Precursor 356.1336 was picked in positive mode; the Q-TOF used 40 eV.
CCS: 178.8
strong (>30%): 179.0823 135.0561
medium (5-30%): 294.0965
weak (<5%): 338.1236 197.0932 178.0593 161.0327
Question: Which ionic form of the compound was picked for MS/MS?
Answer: [M+H]+
Question: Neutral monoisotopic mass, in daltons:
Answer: 355.1256
Question: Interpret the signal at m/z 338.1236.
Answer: C15H15F3N5O+
Question: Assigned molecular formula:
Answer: C15H16F3N5O2
Question: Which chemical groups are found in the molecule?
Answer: amide; pyrazole; pyrimidine; trifluoromethyl
Question: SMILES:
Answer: CC1Cc2c(C(=O)NCc3nccc(C(F)(F)F)n3)n[nH]c2C(C)O1
